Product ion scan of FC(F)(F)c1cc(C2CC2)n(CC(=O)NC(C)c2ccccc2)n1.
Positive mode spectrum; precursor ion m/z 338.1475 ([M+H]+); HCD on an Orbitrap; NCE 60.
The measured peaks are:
# Peak m/z  I(rel) %
79.054  7
95.049  2
103.054  5
105.069  100
169.057  5
189.063  5
